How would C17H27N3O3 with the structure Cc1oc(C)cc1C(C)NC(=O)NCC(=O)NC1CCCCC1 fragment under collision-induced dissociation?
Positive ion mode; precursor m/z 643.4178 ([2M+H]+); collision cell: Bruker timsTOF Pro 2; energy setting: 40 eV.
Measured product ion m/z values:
123.082 : 100% "C8H11O+"; 157.134 : 79% "C8H17N2O+"; 183.112 : 4% "C9H15N2O2+"; 183.116 : 5%; 200.141 : 28% "C9H18N3O2+"
CCS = 259.3
